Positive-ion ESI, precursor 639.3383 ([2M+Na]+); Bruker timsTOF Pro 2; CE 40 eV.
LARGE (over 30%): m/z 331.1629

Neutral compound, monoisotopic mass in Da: 308.1736
What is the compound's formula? C16H24N2O4
Proposed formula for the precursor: C32H48N4NaO8+
What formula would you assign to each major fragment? 331.1629 C16H24N2NaO4+
